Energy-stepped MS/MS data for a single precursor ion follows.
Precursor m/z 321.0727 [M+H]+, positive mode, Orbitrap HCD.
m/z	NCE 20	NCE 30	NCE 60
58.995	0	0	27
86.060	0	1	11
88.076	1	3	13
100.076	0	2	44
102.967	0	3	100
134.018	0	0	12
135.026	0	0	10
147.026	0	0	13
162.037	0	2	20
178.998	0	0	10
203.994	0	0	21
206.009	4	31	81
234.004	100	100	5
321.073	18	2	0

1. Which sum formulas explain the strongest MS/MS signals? 234.004 C11H8NOS2+; 206.009 C10H8NS2+; 203.994 C10H6NS2+; 162.037 C9H8NS+; 100.076 C5H10NO+; 88.076 C4H10NO+; 86.060 C4H8NO+; 58.995 C2H3S+
2. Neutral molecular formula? C15H16N2O2S2
3. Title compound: 2-(4-morpholinyl)-2-oxoethyl 4-phenyl-1,3-thiazol-2-yl sulfide
4. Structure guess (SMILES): O=C(CSc1nc(-c2ccccc2)cs1)N1CCOCC1
